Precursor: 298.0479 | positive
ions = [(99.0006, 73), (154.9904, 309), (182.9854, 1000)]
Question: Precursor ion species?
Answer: [M+H]+
Question: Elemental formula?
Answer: C13H12ClNO5
Question: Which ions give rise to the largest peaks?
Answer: 182.9854 C8H4ClO3+; 154.9904 C7H4ClO2+; 99.0006 C5H4Cl+
Question: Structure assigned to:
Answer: 1-(7-chloro-1,3-dioxaindane-5-carbonyl)pyrrolidine-3-carboxylic acid
Question: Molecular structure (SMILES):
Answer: C1(C(=O)O)CCN(C(=O)c2cc(Cl)c3c(c2)OCO3)C1
Question: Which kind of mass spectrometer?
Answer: Bruker timsTOF Pro 2
Question: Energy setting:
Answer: 40 eV
Question: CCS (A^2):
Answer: 164.3
